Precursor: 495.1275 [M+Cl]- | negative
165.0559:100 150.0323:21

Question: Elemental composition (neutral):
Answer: C20H28O12
Question: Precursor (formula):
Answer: C20H28ClO12-
Question: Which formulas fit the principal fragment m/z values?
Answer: 165.0559 C9H9O3-; 150.0323 C8H6O3-
Question: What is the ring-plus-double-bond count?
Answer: 7
Question: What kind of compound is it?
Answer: Organic oxygen compounds / Organooxygen compounds
Question: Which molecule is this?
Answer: Apiopaeonoside
Question: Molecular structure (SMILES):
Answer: COc1ccc(C(C)=O)c(OC2OC(COC3OCC(O)(CO)C3O)C(O)C(O)C2O)c1
Question: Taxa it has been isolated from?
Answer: Paeonia suffruticosa
Question: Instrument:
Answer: Orbitrap ID-X
Question: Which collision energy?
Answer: NCE 60
